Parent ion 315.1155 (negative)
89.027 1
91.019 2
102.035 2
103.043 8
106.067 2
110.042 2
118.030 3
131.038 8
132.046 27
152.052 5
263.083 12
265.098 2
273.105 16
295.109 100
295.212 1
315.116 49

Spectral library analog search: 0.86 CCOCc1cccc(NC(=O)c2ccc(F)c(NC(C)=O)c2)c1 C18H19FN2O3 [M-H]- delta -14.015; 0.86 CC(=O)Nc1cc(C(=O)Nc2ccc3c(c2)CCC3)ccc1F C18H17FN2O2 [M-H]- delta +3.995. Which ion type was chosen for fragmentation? [M-H]-. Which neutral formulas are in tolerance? C17H17FN2O3 (+1.4 ppm), C16H22ClFO3 (-4.3 ppm), C11H18FN6O2P (+4.7 ppm); 52 CHNOPSFCl formulas within 10 ppm. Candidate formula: C17H17FN2O3. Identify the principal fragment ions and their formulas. 295.109 C17H15N2O3-, 273.105 C15H14FN2O2-, 152.052 C8H7FNO-, 132.046 C8H6NO-, 131.038 C8H5NO-, 103.043 C7H5N-. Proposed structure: c1cc(COC)ccc1NC(=O)c1ccc(F)c(NC(C)=O)c1. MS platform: Bruker timsTOF Pro 2. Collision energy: 20/40/60 eV combined. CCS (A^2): 180.7.
